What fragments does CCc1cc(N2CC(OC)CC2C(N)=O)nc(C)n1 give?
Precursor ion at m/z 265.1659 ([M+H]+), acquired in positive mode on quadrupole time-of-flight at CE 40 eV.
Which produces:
> 30 %: 162.103 [C9H12N3+] 163.110 265.166 [C13H21N4O2+] | 5–30 %: 107.060 [C6H7N2+] 122.084 [C7H10N2+] 136.100 148.087 [C8H10N3+] 150.103 [C8H12N3+] 179.105 188.119 [C11H14N3+] 190.133 [C11H16N3+] 191.140 206.129 [C11H16N3O+] 220.145 [C12H18N3O+] 221.151 [C12H19N3O+] 233.141 [C12H17N4O+]
CCS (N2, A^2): 161.8
